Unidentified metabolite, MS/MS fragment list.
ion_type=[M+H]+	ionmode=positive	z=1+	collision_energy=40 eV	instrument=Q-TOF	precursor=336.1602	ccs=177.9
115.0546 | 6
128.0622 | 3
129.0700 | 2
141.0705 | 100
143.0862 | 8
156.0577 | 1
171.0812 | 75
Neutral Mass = 335.1521
Precursor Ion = C21H22NO3+
Fragments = 171.0812 C12H11O+; 143.0862 C11H11+; 141.0705 C11H9+; 128.0622 C10H8+; 115.0546 C9H7+
Formula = C21H21NO3
Rdbe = 12
Groups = methoxy; secondary amine; benzene ring
Smiles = COc1ccc2ccccc2c1CNCc1cccc2c1OCCO2
